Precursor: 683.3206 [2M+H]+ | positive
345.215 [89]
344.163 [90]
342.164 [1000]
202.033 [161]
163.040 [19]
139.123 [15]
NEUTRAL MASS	341.1562
FORMULA	C19H23N3OS
FRAGMENTS	342.164 C19H24N3OS+, 202.033 C11H8NOS+
SMILES	Cc1nc(-c2ccc(C(=O)N3CC4CCN(C)CC4C3)cc2)cs1
INSTRUMENT	Bruker timsTOF Pro 2
COLLISION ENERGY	20/40/60 eV combined
CCS	279.9
